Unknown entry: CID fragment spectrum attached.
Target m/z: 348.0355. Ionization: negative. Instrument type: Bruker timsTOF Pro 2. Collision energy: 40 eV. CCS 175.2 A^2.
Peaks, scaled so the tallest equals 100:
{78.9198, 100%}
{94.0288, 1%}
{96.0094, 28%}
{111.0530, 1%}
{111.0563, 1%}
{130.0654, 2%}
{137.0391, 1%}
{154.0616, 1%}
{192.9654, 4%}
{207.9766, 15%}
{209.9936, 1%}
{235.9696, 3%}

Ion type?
[M-H]-
Calc. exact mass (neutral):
349.0426
Precursor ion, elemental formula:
C15H15BrN3O2-
What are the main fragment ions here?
207.9766 C9H7BrN-; 192.9654 C9H6Br-; 78.9198 Br-
Give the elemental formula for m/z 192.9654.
C9H6Br-
Which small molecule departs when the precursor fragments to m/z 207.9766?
C6H8N2O2
Substructure-indicative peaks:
78.9198 = bromide
Elemental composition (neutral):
C15H16BrN3O2
RDB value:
9
Groups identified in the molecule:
urea; benzene ring; aryl bromide
Structure, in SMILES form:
O=C(NCc1cc(C)no1)NC1CCc2c(Br)cccc21
